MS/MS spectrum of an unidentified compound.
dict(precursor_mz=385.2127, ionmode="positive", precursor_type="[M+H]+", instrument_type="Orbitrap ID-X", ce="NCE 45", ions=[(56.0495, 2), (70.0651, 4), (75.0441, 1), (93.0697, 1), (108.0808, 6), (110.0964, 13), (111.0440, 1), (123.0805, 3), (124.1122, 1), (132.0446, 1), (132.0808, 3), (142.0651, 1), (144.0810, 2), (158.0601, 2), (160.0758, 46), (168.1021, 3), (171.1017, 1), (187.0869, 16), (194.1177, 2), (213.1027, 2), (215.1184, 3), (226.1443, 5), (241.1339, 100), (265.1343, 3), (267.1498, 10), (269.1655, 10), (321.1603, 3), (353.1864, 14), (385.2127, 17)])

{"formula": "C22H28N2O4", "smiles": "C(OC)=C(C(=O)OC)C1CC2N(CCC23C(=O)Nc2ccccc23)CC1CC"}
